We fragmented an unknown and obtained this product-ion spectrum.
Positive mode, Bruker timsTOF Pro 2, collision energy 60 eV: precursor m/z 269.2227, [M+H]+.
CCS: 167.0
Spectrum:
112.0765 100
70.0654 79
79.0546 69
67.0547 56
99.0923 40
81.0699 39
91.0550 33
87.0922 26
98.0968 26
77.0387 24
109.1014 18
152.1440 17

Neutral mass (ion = [M+H]+): 269.2227 - 1.0073 = 268.2154 Da.
Candidates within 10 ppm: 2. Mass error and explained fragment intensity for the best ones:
C15H28N2O2 +1.3 ppm, 89%
C8H25FN8O +7.0 ppm, 5%
The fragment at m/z 152.1440 argues against C8H25FN8O, since only C15H28N2O2 gives a fit, namely C10H18N+.
The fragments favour C15H28N2O2 (+1.3 ppm; RDBE 3).
Fragment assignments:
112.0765 C6H10NO+, loss of C9H19NO
99.0923 C5H11N2+, loss of C10H18O2
98.0968 C6H12N+, loss of C9H17NO2
91.0550 C7H7+, loss of C8H22N2O2
87.0922 C4H11N2+, loss of C11H18O2
81.0699 C6H9+, loss of C9H20N2O2
79.0546 C6H7+, loss of C9H22N2O2
70.0654 C4H8N+, loss of C11H21NO2
67.0547 C5H7+, loss of C10H22N2O2
For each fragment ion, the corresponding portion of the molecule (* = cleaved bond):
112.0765 *CCN(CC*)C(C)=O
99.0923 *CN1CCN(*)CC1
87.0922 *N1CCN(*)CC1
81.0699 *CCCCCC*
Which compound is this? 1-{4-[(1-methoxycycloheptyl)methyl]piperazin-1-yl}ethan-1-one, C15H28N2O2, SMILES COC1(CN2CCN(C(C)=O)CC2)CCCCCC1.
